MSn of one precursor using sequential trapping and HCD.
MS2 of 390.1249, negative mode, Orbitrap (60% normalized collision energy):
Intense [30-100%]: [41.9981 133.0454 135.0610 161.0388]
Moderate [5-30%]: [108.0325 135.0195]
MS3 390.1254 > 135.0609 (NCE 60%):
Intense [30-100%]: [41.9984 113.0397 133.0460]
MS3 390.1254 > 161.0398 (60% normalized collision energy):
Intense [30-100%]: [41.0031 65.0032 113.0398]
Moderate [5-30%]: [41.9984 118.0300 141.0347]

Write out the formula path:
C22H17FN3O3- -(C13H9N3O3)-> C9H8F-
Precursor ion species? [M-H]-. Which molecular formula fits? C22H18FN3O3. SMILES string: NC(=O)c1cccc(Oc2ccc(NC(=O)C3CC3c3ccc(F)cc3)cn2)c1.
